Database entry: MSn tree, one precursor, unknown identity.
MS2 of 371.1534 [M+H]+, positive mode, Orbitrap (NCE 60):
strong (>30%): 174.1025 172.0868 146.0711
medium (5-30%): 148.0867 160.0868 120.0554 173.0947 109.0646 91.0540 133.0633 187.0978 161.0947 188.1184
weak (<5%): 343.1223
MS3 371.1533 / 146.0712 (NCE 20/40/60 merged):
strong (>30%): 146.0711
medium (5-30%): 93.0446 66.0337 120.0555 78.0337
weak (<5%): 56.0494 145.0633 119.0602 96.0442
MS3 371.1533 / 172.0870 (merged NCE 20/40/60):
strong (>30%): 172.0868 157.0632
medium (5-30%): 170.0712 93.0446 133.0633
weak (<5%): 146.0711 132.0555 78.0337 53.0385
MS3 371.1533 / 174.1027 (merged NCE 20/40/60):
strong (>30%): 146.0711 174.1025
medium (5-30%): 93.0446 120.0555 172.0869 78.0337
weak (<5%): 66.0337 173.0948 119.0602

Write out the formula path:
C19H23N4O2S+, minus C11H15NO2S gives C8H8N3+
C19H23N4O2S+, minus C9H13NO2S gives C10H10N3+
C19H23N4O2S+, minus C9H11NO2S gives C10H12N3+
Question: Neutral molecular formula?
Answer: C19H22N4O2S
Question: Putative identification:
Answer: 3-{3-ETHYL-3H-IMIDAZO[4,5-B]PYRIDIN-2-YL}-1-(3-METHYLBENZENESULFONYL)PYRROLIDINE
Question: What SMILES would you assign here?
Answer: CCn1c(C2CCN(S(=O)(=O)c3cccc(C)c3)C2)nc2cccnc21
